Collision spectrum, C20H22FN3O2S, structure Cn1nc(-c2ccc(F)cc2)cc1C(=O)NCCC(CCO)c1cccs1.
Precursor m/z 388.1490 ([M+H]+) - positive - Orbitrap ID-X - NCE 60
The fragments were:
30-100%: 134.040,203.061
5-30%: 97.010,123.026,151.057,175.066,177.082
0-5%: 58.995,67.054,109.044,111.026,117.069,136.055,148.055,149.042,176.074,189.082,190.090,203.097,207.056
